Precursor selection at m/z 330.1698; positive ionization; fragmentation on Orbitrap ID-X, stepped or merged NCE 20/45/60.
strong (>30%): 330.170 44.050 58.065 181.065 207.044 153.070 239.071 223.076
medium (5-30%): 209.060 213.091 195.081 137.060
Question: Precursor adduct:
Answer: [M+H]+
Question: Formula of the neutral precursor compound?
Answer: C19H23NO4
Question: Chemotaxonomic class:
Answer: Morphinans
Question: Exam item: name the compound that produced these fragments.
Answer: Sinomenine
Question: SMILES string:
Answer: COC1=CC2C3Cc4ccc(OC)c(O)c4C2(CCN3C)CC1=O
Question: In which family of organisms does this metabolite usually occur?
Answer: Menispermaceae
